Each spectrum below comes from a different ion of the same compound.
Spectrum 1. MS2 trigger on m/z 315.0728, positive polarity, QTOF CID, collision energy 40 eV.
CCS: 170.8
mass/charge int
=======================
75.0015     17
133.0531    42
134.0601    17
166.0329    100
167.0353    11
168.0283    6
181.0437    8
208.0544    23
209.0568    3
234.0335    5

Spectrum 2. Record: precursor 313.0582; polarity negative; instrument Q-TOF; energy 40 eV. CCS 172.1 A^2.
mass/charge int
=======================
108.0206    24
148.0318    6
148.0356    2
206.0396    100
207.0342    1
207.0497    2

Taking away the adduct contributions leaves 314.0655 from 315.0728 as [M+H]+, 314.0655 from 313.0582 as [M-H]-.
{"formula": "C12H12F2N4O2S", "fragments": "from the [M+H]+ precursor, 234.0335 C10H8N3O2S+, 208.0544 C9H10N3OS+", "smiles": "COc1cccc(-c2nsc(NC(=O)NCC(F)F)n2)c1", "name": "3-(2,2-difluoroethyl)-1-[3-(3-methoxyphenyl)-1,2,4-thiadiazol-5-yl]urea"}
